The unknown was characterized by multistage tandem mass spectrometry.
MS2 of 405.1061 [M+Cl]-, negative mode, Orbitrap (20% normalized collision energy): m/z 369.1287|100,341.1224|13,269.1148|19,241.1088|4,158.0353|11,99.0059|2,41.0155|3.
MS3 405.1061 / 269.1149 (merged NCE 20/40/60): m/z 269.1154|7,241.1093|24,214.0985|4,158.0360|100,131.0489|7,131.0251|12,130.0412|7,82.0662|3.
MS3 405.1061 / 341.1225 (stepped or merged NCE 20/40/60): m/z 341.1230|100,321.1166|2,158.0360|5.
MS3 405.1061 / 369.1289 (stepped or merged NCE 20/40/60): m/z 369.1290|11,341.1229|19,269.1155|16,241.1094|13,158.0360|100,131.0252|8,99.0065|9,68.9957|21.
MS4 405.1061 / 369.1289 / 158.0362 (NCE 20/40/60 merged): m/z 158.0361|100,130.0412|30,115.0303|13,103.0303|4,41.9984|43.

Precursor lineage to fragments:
C15H17ClF3N6O2-, minus C2H4ClF3O gives C13H13N6O-
C15H17ClF3N6O2-, minus ClH gives C15H16F3N6O2-
Top-ranked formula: C15H17F3N6O2. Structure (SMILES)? O=C(Nc1ccc(-n2cnnn2)cc1)N1CCCC(OCC(F)(F)F)C1.
